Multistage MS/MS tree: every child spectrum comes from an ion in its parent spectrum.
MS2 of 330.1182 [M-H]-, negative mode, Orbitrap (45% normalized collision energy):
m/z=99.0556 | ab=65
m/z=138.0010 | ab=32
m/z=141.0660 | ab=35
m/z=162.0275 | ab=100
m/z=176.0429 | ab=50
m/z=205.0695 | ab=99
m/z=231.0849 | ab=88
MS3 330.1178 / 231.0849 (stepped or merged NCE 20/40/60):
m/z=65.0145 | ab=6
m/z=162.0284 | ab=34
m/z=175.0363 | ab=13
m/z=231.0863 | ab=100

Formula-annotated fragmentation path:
C13H15F3N5O2-, minus C4H5NO2 gives C9H10F3N4-
{"formula": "C13H16F3N5O2", "smiles": "c1c(N2CCN(C(=O)CNC(C)=O)CC2)ncnc1C(F)(F)F"}
